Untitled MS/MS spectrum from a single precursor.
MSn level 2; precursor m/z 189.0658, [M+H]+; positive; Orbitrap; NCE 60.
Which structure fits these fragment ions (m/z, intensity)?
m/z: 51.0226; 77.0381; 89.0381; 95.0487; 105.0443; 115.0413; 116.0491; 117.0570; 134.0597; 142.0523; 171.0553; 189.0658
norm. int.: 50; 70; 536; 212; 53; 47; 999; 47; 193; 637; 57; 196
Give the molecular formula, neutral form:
C10H8N2O2
Annotation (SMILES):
c1ccccc1-n1ccc(C(=O)O)n1
Name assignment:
1-phenyl-1H-pyrazole-3-carboxylic acid
